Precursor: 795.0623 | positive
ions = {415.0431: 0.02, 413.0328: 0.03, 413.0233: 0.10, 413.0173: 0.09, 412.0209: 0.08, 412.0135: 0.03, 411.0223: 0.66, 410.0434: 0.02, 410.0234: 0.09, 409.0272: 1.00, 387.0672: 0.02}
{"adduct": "[2M+Na]+", "formula": "C15H16Cl2N4O2S", "precursor_ion": "C30H32Cl4N8NaO4S2+", "instrument": "Bruker timsTOF Pro 2", "collision_energy": "20 eV", "ccs": "269.7"}
